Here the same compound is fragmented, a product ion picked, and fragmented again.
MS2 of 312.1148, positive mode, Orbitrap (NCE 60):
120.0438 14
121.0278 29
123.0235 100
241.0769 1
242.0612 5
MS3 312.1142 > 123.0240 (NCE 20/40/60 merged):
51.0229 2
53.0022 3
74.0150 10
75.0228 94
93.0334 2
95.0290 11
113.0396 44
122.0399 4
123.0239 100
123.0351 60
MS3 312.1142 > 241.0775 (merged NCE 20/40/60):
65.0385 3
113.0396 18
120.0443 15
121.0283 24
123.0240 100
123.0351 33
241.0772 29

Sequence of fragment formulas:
C17H15FN3O2+ -(C10H11N3O)-> C7H4FO+
1. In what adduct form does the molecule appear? [M+H]+
2. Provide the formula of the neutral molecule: C17H14FN3O2
3. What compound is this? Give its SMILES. c1cc(F)ccc1C(=O)Nc1ccc(-c2nnc(CC)o2)cc1
